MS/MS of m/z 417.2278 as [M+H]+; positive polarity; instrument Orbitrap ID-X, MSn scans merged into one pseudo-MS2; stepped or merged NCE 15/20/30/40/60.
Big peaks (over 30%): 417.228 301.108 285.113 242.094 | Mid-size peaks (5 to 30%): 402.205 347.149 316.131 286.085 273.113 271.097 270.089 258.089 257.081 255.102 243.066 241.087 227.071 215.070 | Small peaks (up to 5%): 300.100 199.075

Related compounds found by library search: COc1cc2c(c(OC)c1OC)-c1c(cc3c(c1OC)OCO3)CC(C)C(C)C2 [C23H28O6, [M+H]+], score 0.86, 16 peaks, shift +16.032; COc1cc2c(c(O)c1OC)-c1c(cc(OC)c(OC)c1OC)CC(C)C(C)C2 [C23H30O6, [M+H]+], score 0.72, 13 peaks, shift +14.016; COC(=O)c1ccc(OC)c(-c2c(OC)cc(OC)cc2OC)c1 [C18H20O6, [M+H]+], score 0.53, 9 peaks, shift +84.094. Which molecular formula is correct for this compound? C24H32O6. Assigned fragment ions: 402.205 C23H30O6+; 347.149 C19H23O6+; 316.131 C18H20O5+; 301.108 C17H17O5+; 285.113 C17H17O4+; 273.113 C16H17O4+; 271.097 C16H15O4+; 270.089 C16H14O4+. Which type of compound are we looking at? Phenylpropanoids and polyketides > Tannins > Hydrolyzable tannins. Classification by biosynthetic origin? Shikimates and Phenylpropanoids / Lignans / Dibenzocyclooctadienes lignans. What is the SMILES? COc1cc2c(c(OC)c1OC)-c1c(cc(OC)c(OC)c1OC)CC(C)C(C)C2. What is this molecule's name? schisandrin A.
